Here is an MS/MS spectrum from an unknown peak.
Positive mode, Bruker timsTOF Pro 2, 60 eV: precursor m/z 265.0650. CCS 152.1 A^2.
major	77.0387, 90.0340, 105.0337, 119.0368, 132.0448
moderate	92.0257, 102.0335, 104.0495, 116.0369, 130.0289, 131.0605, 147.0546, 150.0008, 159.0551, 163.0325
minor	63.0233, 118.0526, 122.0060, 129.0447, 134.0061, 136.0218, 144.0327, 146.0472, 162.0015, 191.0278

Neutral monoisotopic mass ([M+H]+): 265.0650 - 1.0073 = 264.0577 Da
Candidates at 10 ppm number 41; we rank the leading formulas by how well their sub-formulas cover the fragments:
C12H12N2O3S +3.3 ppm, 100%
C7H7F3N6O2 -2.0 ppm, 96%
C8H11F2N4O2P -4.0 ppm, 94%
C5H12F3N4O3P -8.3 ppm, 94%
m/z 162.0015 fits C12H12N2O3S (as C8H4NOS+) and rules out C7H7F3N6O2.
Most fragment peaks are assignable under C12H12N2O3S, so it is kept (+3.3 ppm, RDBE 8).
Fragment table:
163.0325 C8H7N2S+, loss of C4H6O3
159.0551 C9H7N2O+, loss of C3H6O2S
147.0546 C8H7N2O+, loss of C4H6O2S
131.0605 C8H7N2+, loss of C4H6O3S
130.0289 C8H4NO+, loss of C4H9NO2S
116.0369 C7H4N2+, loss of C5H9O3S
77.0387 C6H5+, loss of C6H8N2O3S; phenyl
Explained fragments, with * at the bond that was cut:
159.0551 *c1nc2ccccc2c(=O)n1C
147.0546 *c1nc2ccccc2c(=O)n1*
Spectrum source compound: C(=O)(CSc1nc2ccccc2c(=O)n1C)OC, C12H12N2O3S.
